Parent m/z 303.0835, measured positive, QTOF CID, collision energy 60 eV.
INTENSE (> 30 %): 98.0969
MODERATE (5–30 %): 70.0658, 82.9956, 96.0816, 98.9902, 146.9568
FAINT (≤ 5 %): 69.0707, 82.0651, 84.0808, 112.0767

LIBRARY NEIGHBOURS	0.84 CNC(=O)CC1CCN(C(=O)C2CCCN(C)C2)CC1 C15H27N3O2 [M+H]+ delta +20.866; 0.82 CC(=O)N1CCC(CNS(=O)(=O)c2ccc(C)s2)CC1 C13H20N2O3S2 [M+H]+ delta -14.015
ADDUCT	[M+H]+
FORMULA	C12H18N2O3S2
DIAGNOSTIC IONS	84.0808 = tetrahydropyridinium (piperidine type)
RDBE	5
SMILES	CC(=O)N1CCC(CNS(=O)(=O)c2cccs2)CC1
